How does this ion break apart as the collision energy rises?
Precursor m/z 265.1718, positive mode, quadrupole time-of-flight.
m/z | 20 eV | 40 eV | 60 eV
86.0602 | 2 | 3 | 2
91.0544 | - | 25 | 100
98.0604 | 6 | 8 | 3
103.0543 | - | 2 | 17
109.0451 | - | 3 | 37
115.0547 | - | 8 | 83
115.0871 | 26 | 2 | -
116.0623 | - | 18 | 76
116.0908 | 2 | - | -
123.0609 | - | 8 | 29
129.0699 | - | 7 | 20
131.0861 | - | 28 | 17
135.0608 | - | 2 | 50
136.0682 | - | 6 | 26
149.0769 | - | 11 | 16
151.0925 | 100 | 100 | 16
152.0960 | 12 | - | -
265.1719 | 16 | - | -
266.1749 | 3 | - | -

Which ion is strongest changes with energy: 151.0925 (C10H12F+) at the low end, 91.0544 (C7H7+) at the high end.
Which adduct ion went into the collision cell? [M+H]+. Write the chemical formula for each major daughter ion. 151.0925 C10H12F+; 149.0769 C10H10F+; 136.0682 C9H9F+; 135.0608 C9H8F+; 131.0861 C10H11+; 129.0699 C10H9+; 123.0609 C8H8F+; 116.0623 C9H8+. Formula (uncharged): C15H21FN2O. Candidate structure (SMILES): Cc1cc(C(C)NC(=O)C2CCNC2)cc(C)c1F.
